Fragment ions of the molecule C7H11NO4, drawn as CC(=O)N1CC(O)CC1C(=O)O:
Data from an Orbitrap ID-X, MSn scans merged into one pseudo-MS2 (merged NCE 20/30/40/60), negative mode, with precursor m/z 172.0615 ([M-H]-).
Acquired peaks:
strong (>30%): 128.035 [C5H6NO3-] 130.051 [C5H8NO3-]
medium (5-30%): 72.045 [C3H6NO-] 82.030 [C4H4NO-] 84.045 [C4H6NO-] 86.025 [C3H4NO2-] 100.040 [C4H6NO2-] 172.061 [C7H10NO4-]
